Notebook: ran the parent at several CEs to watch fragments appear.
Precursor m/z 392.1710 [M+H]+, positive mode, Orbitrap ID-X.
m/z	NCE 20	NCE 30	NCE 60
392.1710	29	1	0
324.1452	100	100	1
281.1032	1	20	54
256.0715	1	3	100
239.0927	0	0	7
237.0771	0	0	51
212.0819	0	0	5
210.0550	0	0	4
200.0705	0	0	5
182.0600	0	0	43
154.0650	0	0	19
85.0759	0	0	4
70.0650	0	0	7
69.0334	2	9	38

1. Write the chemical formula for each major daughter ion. 324.1452 C17H18N5O2+; 281.1032 C15H13N4O2+; 237.0771 C13H9N4O+; 69.0334 C4H5O+
2. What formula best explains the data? C21H21N5O3
3. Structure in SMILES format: O=C(c1cc2nc(-c3ccccc3)cc(=O)n2[nH]1)N1CCN(C(=O)C2CC2)CC1
